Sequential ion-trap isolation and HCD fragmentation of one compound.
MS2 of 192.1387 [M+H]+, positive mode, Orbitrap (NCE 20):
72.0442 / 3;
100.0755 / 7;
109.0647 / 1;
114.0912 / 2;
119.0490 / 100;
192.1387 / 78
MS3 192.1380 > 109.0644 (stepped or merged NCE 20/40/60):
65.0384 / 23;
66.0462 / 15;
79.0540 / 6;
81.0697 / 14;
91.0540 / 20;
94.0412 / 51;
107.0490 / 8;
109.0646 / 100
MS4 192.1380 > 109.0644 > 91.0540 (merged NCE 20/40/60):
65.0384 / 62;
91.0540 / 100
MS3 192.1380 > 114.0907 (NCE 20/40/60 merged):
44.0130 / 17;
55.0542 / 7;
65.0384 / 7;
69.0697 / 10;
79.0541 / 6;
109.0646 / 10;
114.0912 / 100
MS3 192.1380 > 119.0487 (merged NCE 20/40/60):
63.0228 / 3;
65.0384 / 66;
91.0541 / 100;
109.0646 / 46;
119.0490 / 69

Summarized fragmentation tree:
C12H18NO+ -(C4H11N)-> C8H7O+
- Identify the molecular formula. C12H17NO
- Tentative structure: CCN(CC)C(=O)c1cccc(C)c1
- Can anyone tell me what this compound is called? Diethyltoluamide
